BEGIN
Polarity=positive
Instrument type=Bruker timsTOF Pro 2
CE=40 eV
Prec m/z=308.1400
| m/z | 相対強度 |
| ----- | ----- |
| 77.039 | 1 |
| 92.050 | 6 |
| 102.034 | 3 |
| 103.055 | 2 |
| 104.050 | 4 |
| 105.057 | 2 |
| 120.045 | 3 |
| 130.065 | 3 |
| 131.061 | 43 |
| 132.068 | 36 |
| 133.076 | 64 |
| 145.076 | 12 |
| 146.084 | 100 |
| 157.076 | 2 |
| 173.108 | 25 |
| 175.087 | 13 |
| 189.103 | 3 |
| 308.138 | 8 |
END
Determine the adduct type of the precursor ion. [M+H]+. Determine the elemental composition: C18H17N3O2. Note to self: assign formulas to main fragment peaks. 175.087 C10H11N2O+, 173.108 C11H13N2+, 146.084 C9H10N2+, 145.076 C9H9N2+, 133.076 C8H9N2+, 132.068 C8H8N2+, 131.061 C8H7N2+, 92.050 C6H6N+. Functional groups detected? alcohol; nitrile; benzene ring; imidazole. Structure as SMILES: Cc1nc2ccccc2n1CC(O)COc1ccc(C#N)cc1. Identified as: 4-[2-hydroxy-3-(2-methyl-1H-1,3-benzodiazol-1-yl)propoxy]benzonitrile.
